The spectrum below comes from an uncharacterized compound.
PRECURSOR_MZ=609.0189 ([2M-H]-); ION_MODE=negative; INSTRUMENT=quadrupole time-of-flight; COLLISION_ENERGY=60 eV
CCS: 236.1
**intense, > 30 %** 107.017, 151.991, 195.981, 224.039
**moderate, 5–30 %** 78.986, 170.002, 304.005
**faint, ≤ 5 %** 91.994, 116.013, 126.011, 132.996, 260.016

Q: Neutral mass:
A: 305.0125
Q: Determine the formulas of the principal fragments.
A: 224.039 C10H10NO3S-; 195.981 C8H3ClNO3-; 151.991 C7H3ClNO-; 107.017 C3H7O2S-; 78.986 CH3O2S-
Q: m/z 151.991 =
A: C7H3ClNO-
Q: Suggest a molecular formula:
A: C11H12ClNO5S
Q: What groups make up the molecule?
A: carboxylic acid; amide; sulfone; benzene ring; aryl chloride
Q: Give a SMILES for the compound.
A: CC(C(=O)Nc1cc(Cl)cc(C(=O)O)c1)S(C)(=O)=O
Q: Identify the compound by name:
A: 3-chloro-5-(2-methanesulfonylpropanamido)benzoic acid
